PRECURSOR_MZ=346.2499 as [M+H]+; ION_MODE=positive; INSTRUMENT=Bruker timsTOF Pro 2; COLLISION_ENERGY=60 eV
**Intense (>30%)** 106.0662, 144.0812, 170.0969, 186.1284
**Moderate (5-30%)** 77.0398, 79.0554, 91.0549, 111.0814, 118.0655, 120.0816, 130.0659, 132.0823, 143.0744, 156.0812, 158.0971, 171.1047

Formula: C20H31N3O2
Smiles: COC1CCC(Nc2ccccc2CN2CCCC(C(N)=O)C2)CC1
